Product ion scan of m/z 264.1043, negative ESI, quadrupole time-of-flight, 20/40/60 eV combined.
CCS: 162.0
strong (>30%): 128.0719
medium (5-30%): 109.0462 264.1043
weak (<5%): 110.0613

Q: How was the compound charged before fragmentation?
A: [M-H]-
Q: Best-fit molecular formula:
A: C14H16FNO3
Q: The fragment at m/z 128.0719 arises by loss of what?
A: C8H5FO
Q: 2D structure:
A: O=C(Cc1ccccc1F)NC1CCC(C(=O)O)C1
